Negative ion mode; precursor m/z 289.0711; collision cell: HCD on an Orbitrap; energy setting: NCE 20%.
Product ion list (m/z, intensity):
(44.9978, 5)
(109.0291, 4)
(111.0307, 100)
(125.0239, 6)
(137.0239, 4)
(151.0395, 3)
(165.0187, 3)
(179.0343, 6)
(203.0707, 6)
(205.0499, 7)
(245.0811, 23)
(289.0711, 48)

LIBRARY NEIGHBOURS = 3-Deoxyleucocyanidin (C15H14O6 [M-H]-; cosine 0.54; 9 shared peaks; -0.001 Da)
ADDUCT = [M-H]-
FORMULA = C15H14O6
FRAGMENTS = 245.0811 C14H13O4-, 203.0707 C12H11O3-, 125.0239 C6H5O3-
CLASS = Phenylpropanoids and polyketides > Flavonoids > Flavans
NP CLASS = Shikimates and Phenylpropanoids; Flavonoids; Flavan-3-ols
SMILES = Oc1cc(O)c2c(c1)OC(c1ccc(O)c(O)c1)C(O)C2
NAME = (+)-catechin
